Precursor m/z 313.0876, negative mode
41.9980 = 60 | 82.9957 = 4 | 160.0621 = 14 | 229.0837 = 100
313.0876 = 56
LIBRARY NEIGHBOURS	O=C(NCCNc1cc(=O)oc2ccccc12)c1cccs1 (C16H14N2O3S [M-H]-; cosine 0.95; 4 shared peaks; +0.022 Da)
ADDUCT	[M-H]-
FORMULA	C14H14N6OS
FRAGMENTS	229.0837 C10H9N6O-; 160.0621 C7H6N5-; 41.9980 CNO-
DIAGNOSTIC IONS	41.9980 = cyanate
GROUPS	amide, thiophene, pyrazole
SMILES	c1ccc(C(=O)NCCNc2ccc(-n3cccn3)nn2)s1
INSTRUMENT	Orbitrap ID-X
COLLISION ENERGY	20% (normalized)
